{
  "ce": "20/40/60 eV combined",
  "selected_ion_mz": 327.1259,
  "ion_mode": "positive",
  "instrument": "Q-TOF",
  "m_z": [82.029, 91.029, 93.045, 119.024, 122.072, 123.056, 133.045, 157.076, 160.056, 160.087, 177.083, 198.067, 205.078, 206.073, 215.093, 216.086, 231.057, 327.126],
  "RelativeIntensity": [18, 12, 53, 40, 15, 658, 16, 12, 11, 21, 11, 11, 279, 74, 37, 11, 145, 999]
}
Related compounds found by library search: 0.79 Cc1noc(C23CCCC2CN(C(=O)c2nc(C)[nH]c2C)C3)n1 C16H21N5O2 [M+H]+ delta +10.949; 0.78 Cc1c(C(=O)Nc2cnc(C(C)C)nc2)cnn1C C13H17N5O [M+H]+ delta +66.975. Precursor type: [M+H]+. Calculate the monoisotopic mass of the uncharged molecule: 326.1179. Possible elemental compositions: C10H15FN10S (+0.1 ppm), C10H20F5N2O2P (+1.1 ppm), C9H17ClF2N8O (+1.3 ppm), C17H15FN4O2 (+2.2 ppm), C9H20ClFN8S (-5.5 ppm); 55 CHNOPSFCl formulas within 10 ppm. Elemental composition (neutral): C17H15FN4O2. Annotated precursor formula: C17H16FN4O2+. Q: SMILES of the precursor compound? Cc1c(C(=O)Nc2ccc(Oc3cccc(F)c3)nc2)cnn1C.
